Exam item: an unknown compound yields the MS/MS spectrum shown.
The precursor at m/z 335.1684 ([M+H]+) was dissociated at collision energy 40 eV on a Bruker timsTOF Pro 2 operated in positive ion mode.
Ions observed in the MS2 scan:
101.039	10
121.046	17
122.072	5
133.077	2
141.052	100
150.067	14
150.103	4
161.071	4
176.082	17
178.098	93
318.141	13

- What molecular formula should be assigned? C17H20F2N4O
- Groups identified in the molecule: amide, tertiary amine, benzene ring, piperidine, imidazole, aryl fluoride
- Assigned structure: CC(c1c(F)cccc1F)N1CCC(c2nc(C(N)=O)c[nH]2)CC1
- Structure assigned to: 2-{1-[1-(2,6-difluorophenyl)ethyl]piperidin-4-yl}-1H-imidazole-4-carboxamide
